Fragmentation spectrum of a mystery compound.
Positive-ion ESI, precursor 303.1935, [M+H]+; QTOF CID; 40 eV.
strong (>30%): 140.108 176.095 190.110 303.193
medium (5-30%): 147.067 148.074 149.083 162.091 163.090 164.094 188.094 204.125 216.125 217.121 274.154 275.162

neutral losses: C2H4 (ethylene) to 275.162
formula: C15H22N6O
smiles: CCC1C(=O)N(CC)CCN1c1nc(C)nc2c1cnn2C
